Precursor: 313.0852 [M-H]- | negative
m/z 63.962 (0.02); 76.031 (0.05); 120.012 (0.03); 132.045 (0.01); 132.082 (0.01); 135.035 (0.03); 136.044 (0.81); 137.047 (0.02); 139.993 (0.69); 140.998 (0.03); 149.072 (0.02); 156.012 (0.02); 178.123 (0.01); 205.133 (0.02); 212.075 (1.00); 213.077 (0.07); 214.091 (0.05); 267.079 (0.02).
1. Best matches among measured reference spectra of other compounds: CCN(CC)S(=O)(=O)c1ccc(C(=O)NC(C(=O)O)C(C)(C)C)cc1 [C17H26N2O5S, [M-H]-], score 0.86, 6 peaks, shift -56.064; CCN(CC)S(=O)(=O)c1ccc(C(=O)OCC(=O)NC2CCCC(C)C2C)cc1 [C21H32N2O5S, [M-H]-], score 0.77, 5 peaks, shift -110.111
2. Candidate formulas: C15H19ClO5 (+1.2 ppm), C13H18N2O5S (-3.7 ppm), C12H10F4N6 (+6.9 ppm), C9H17F2N4O4P (-9.8 ppm); 62 CHNOPSFCl formulas within 10 ppm
3. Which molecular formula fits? C13H18N2O5S
4. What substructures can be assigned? carboxylic acid; amide; sulfonamide; benzene ring
5. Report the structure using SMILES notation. C(=O)(NCC(=O)O)c1ccc(S(=O)(=O)NC(C)(C)C)cc1
6. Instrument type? Bruker timsTOF Pro 2
7. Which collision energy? 40 eV
8. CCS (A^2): 184.6
